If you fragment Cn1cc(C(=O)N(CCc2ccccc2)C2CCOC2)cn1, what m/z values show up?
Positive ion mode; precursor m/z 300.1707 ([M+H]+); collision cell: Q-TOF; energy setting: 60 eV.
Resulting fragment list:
77.039   68 C6H5+; 79.054   53 C6H7+; 82.029   5 C4H4NO+; 103.055   54 C8H7+; 105.070   98 C8H9+;
109.040   100 C5H5N2O+
